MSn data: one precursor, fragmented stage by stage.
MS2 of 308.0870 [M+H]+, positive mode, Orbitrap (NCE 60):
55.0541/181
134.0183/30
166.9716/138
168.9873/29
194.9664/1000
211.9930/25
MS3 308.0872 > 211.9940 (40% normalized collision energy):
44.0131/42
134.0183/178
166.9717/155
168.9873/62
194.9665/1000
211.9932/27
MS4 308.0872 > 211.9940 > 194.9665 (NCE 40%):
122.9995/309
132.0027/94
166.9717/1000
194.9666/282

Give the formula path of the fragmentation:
C16H19ClNOS+ -(C7H12)-> C9H7ClNOS+ -(H3N)-> C9H4ClOS+
Write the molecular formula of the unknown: C16H18ClNOS
Tentative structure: CC1CCCC(C)N1C(=O)c1sc2ccccc2c1Cl
